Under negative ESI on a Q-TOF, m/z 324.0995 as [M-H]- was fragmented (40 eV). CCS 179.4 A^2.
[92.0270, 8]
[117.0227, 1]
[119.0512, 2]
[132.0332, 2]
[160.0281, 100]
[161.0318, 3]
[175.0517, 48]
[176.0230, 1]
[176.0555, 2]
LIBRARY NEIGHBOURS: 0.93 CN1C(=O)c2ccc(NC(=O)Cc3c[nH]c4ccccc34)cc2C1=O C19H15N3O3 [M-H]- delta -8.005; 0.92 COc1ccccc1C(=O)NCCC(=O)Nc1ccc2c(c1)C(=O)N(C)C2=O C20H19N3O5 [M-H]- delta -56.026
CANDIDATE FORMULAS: C7H19ClF3N7S (+1.4 ppm), C11H21Cl2N5O2 (-1.4 ppm), C17H15N3O4 (+1.6 ppm), C10H17F6N3S (+6.3 ppm), C10H12FN9O3 (+6.3 ppm); 55 CHNOPSFCl formulas within 10 ppm
FORMULA: C17H15N3O4
SMILES: COc1ccc(-c2nonc2NC(=O)c2cccc(OC)c2)cc1
